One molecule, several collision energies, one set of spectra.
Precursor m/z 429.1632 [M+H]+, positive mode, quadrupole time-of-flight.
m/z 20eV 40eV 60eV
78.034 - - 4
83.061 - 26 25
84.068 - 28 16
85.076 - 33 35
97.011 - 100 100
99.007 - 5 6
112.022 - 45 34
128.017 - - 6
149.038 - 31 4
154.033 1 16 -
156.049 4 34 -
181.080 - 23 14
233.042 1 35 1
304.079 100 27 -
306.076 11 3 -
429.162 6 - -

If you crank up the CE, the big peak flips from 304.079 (C11H18N3O3S2+) to 97.011 (C5H5S+).
Key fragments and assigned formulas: 304.079 C11H18N3O3S2+, 156.049 C7H10NOS+, 154.033 C7H8NOS+, 112.022 C5H6NS+, 97.011 C5H5S+, 85.076 C4H9N2+, 84.068 C4H8N2+, 83.061 C4H7N2+. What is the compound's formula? C18H28N4O4S2. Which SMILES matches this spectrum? CC(=O)NCc1ccc(S(=O)(=O)N2CCN(C(=O)NC3CCCCC3)CC2)s1.
